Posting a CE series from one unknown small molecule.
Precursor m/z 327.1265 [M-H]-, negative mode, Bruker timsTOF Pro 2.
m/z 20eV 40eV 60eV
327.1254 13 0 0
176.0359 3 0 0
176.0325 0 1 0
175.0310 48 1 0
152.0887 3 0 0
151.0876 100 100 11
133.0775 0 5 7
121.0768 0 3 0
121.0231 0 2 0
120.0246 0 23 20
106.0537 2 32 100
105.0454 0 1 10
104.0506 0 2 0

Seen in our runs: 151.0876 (C8H11N2O-) tops the low-energy scan, 106.0537 (C6H6N2-) tops the high-energy scan.
{"fragments": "175.0310 C9H4FN2O-; 151.0876 C8H11N2O-; 120.0246 C7H3FN-; 106.0537 C6H6N2-; 105.0454 C6H5N2-", "formula": "C17H17FN4O2", "smiles": "N#Cc1ccc(CNC(=O)C2CCCOC2c2cn[nH]c2)cc1F"}
